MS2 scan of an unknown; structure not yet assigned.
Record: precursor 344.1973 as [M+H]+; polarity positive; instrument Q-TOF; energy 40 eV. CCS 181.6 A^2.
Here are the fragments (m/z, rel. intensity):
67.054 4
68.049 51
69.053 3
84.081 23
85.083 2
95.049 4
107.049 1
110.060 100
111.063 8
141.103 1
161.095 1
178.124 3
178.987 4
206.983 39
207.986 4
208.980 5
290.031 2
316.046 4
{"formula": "C19H25N3O3", "smiles": "Cc1noc(C)c1CN(C)C(=O)NC1CCCC1Oc1ccccc1"}
